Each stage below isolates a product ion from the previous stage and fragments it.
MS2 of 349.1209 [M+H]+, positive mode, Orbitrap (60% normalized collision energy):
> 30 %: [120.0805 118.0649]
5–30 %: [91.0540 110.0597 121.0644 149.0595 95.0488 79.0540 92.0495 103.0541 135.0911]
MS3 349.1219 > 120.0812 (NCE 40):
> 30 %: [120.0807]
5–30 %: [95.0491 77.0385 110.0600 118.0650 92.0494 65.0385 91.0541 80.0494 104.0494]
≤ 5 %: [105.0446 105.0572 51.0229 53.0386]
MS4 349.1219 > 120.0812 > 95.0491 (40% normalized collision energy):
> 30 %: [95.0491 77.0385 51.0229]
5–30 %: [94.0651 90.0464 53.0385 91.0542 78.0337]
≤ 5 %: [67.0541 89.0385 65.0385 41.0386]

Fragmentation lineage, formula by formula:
C17H21N2O4S+ -(C9H11NO4S)-> C8H10N+
Formula	C17H20N2O4S
Smiles	CCc1cccnc1CNS(=O)(=O)c1cc(C(=O)O)cc(C)c1C
